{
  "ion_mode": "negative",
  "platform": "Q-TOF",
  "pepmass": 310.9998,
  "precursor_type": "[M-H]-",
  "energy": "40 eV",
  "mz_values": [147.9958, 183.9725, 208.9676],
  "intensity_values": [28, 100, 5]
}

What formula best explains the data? C13H10Cl2N2O3. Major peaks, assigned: 208.9676 C9H3Cl2N2-, 183.9725 C8H4Cl2N-, 147.9958 C8H3ClN-. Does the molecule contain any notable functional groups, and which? carboxylic acid; amide; benzene ring; indole; aryl chloride. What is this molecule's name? 1-(3,5-dichloro-1H-indole-2-amido)cyclopropane-1-carboxylic acid. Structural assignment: O=C(NC1(C(=O)O)CC1)c1[nH]c2ccc(Cl)cc2c1Cl.
